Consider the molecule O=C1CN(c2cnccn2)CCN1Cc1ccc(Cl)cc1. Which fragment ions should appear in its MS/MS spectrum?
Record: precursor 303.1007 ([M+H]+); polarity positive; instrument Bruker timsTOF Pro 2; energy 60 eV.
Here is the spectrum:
abundant [>30%]	81.046 [C4H5N2+] 125.016 [C7H6Cl+]
less abundant [5-30%]	80.038 [C4H4N2+] 89.039 [C7H5+] 95.061 [C5H7N2+] 99.000 107.061 [C6H7N2+] 108.056 [C5H6N3+] 120.056 [C6H6N3+] 122.072
low abundance [<5%]	69.046 [C3H5N2+] 93.045 [C5H5N2+] 94.053 [C5H6N2+] 134.073
Collision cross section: 171.5
